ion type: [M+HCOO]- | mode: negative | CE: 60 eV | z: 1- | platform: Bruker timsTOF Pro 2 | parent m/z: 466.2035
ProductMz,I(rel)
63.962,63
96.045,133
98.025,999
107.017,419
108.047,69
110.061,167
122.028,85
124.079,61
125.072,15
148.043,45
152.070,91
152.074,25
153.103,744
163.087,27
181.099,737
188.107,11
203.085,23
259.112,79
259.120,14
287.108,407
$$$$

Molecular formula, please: C21H31N3O4S
Structure, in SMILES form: CCCS(=O)(=O)N1CCC(NC(=O)C2CC(=O)N(c3ccccc3CC)C2)CC1
Any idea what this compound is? 1-(2-ethylphenyl)-5-oxo-N-[1-(propane-1-sulfonyl)piperidin-4-yl]pyrrolidine-3-carboxamide
